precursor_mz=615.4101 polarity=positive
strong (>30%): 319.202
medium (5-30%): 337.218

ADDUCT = [2M+Na]+
FORMULA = C16H28N2O3
PRECURSOR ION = C32H56N4NaO6+
INSTRUMENT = Bruker timsTOF Pro 2
COLLISION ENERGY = 20 eV
CCS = 253.1
